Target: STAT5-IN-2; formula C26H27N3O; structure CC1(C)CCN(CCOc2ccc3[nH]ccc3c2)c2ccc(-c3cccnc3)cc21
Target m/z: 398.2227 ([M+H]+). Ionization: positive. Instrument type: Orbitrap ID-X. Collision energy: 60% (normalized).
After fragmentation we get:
132.080	4	C9H10N+
146.060	7	C9H8NO+
160.075	3	C10H10NO+
181.076	3	C12H9N2+
195.092	9	C13H11N2+
197.107	10	C13H13N2+
208.112	3	C15H14N+
209.107	59	C14H13N2+
220.112	3	C16H14N+
221.108	3	C15H13N2+
222.128	6	C16H16N+
223.123	100	C15H15N2+
237.139	65	C16H17N2+
238.147	22	C16H18N2+
251.155	13	C17H19N2+
265.170	53	C18H21N2+
